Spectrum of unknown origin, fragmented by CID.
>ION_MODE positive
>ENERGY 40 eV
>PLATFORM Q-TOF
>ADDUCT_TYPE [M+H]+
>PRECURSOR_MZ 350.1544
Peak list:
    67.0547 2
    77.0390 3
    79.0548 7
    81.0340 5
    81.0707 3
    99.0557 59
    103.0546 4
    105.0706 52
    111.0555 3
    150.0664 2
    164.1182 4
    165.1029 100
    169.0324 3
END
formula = C17H23N3O3S
smiles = Cc1ccc(C)c(S(=O)(=O)NC2CCC(Cc3nnc(C)o3)C2)c1
name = 2,5-dimethyl-N-[(1S,3R)-3-[(5-methyl-1,3,4-oxadiazol-2-yl)methyl]cyclopentyl]benzene-1-sulfonamide
